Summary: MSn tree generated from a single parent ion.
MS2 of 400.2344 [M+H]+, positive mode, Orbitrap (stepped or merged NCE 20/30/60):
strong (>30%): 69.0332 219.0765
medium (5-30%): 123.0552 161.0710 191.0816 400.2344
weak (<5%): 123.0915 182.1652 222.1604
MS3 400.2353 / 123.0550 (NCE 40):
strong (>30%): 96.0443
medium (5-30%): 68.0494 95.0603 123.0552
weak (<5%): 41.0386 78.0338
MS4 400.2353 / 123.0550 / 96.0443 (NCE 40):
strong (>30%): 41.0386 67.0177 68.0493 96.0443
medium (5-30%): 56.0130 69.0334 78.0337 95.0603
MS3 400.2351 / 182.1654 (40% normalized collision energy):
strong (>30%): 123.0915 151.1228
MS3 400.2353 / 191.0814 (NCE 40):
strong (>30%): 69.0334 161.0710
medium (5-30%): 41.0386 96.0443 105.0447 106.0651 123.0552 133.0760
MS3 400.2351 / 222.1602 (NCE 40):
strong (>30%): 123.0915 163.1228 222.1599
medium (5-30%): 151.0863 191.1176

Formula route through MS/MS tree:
C21H30N5O3+, minus C15H23N3O2 gives C6H7N2O+, minus CHN gives C5H6NO+
C21H30N5O3+, minus C11H10N2O3 gives C10H20N3+
C21H30N5O3+, minus C11H19N3O gives C10H11N2O2+
C21H30N5O3+, minus C9H10N2O2 gives C12H20N3O+
Q: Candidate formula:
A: C21H29N5O3
Q: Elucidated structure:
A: c1cc(NC(=O)C2CC2)cnc1OCC(=O)N(C)CCCc1c(C)nn(C)c1C
Q: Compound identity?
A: N-[6-({METHYL[3-(1,3,5-TRIMETHYL-1H-PYRAZOL-4-YL)PROPYL]CARBAMOYL}METHOXY)PYRIDIN-3-YL]CYCLOPROPANECARBOXAMIDE
